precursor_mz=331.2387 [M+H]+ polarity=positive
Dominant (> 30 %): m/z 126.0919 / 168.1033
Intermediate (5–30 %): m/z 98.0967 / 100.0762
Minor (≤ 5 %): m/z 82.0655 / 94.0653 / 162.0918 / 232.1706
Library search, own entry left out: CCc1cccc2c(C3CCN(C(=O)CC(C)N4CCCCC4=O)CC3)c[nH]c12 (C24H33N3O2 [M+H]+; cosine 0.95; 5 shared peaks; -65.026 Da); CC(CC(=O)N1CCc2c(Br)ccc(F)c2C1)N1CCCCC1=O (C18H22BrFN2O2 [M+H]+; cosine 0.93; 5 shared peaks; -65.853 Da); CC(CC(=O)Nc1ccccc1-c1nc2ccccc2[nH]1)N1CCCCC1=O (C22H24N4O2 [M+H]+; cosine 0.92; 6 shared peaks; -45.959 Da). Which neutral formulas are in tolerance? C13H30N8S (0.0 ppm), C20H30N2O2 (+2.1 ppm), C13H27FN8O (+6.8 ppm); 13 CHNOPSFCl formulas within 10 ppm. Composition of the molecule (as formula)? C20H30N2O2. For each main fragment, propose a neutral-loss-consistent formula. 168.1033 C9H14NO2+; 126.0919 C7H12NO+; 100.0762 C5H10NO+; 98.0967 C6H12N+. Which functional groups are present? amide, lactam, benzene ring. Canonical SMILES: CC(CC(=O)N(CC(C)(C)C)c1ccccc1)N1CCCCC1=O. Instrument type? Bruker timsTOF Pro 2. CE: stepped 20/40/60 eV. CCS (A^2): 184.0.
